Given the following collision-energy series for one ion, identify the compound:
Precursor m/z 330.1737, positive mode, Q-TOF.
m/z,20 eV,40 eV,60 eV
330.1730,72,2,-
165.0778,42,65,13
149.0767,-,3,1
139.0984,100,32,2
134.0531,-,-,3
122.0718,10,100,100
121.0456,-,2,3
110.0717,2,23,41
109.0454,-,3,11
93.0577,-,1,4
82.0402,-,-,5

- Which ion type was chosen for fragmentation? [M+H]+
- Main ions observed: 165.0778 C7H9N4O+; 122.0718 C6H8N3+; 110.0717 C5H8N3+; 109.0454 C7H6F+
- Formula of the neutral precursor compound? C17H20FN5O
- Structural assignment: N(Cc1nnc2n1CCC2)C(=O)NCC1(c2cccc(F)c2)CC1
- Give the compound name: 3-{[1-(3-fluorophenyl)cyclopropyl]methyl}-1-({5H,6H,7H-pyrrolo[2,1-c][1,2,4]triazol-3-yl}methyl)urea
